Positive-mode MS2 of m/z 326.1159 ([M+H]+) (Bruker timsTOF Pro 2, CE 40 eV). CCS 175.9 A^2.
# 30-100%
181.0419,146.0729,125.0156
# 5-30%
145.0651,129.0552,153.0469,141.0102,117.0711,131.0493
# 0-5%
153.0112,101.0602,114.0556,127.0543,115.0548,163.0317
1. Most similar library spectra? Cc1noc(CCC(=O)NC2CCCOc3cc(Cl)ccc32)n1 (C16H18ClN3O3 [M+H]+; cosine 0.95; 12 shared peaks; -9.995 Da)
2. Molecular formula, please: C16H20ClNO4
3. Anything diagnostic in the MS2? 125.0156 = chlorobenzyl
4. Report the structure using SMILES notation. C(C)(CC(=O)OC)C(=O)NC1CCCOc2cc(Cl)ccc21
